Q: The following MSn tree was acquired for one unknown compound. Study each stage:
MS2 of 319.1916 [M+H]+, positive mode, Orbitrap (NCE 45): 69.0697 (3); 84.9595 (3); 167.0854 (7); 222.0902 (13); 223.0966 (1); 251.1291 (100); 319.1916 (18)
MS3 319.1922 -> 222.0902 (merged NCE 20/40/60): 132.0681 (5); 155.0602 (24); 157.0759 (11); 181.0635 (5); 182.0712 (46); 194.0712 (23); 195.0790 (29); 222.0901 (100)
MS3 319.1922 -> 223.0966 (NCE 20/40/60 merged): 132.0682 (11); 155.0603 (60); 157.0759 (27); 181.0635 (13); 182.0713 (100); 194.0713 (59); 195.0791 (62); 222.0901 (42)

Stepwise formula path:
C20H23N4+ -(C7H13)-> C13H10N4+
C20H23N4+ -(C7H12)-> C13H11N4+
Q: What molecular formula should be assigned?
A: C20H22N4
Q: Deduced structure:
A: CCCc1cc(NC2CCCC2)n2c(nc3ccccc32)c1C#N
